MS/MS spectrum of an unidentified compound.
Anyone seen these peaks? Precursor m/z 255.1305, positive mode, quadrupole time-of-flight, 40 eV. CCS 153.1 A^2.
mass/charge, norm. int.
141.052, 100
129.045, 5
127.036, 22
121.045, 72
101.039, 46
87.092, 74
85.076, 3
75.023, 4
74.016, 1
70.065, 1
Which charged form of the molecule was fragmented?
[M+H]+
What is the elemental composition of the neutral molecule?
C13H16F2N2O
What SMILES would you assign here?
O=C(CCc1cc(F)ccc1F)N1CCNCC1
